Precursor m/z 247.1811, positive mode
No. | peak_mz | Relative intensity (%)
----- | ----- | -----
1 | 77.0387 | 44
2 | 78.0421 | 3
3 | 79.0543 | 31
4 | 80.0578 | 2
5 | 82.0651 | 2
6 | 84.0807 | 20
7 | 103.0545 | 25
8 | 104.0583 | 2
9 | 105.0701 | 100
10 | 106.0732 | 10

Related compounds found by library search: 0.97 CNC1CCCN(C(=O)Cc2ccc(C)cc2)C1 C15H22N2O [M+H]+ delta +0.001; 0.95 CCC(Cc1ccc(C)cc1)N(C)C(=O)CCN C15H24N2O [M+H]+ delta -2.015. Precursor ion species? [M+H]+. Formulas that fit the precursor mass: C12H23FN2O2 (-2.2 ppm), C15H22N2O (+2.5 ppm), C13H27O2P (-4.2 ppm), C14H27ClO (-5.0 ppm), C8H19FN8 (+8.7 ppm). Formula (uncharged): C15H22N2O. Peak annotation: 105.0701 C8H9+, 79.0543 C6H7+, 77.0387 C6H5+. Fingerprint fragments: 77.0387 = phenyl. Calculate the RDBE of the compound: 6. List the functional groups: amide, secondary amine, benzene ring, pyrrolidine. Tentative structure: CNCC1CCCN1C(=O)Cc1cccc(C)c1. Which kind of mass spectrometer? Bruker timsTOF Pro 2. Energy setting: 60 eV. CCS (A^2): 160.0.
